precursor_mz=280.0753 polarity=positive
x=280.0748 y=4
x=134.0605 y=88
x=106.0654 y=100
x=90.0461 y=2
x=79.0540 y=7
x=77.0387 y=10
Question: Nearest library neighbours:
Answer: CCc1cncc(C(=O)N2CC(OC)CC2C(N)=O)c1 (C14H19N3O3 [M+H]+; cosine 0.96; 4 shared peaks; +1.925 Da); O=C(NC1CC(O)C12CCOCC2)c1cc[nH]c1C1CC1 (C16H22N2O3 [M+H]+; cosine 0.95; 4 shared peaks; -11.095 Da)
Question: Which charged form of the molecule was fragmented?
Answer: [M+H]+
Question: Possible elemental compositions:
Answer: C6H12F3N3O6 (+0.7 ppm), C12H13N3O3S (+0.9 ppm), C8H13N3O8 (-8.0 ppm); 40 CHNOPSFCl formulas within 10 ppm
Question: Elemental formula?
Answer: C12H13N3O3S
Question: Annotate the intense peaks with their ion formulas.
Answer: 134.0605 C8H8NO+, 106.0654 C7H8N+, 79.0540 C6H7+, 77.0387 C6H5+
Question: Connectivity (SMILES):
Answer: c1(S(C)(=O)=O)nccn1Cc1ccc(C(N)=O)cc1
Question: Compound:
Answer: 4-[(2-methanesulfonyl-1H-imidazol-1-yl)methyl]benzamide
Question: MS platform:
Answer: Bruker timsTOF Pro 2
Question: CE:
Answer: stepped 20/40/60 eV
Question: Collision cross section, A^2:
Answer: 162.8
